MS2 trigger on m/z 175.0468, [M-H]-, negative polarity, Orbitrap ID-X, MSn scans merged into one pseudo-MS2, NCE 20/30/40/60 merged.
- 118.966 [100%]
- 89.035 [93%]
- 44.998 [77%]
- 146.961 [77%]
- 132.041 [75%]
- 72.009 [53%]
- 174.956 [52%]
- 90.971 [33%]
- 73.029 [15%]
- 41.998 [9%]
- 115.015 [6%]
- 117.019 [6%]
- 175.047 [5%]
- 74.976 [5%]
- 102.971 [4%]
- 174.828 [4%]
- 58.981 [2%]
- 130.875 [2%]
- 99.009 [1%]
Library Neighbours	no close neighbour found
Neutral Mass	176.0546
Formula	C4H8N4O4
Fragments	132.041 C3H6N3O3-; 89.035 C2H5N2O2-; 44.998 CHO2-
Neutral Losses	CHNO (isocyanic acid) to 132.041
Rdbe	3
Np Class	Alkaloids / Pseudoalkaloids
Smiles	NC(=O)NC(NC(N)=O)C(=O)O
Name	Allantoic acid
Reported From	Phaseolus vulgaris, Homo sapiens
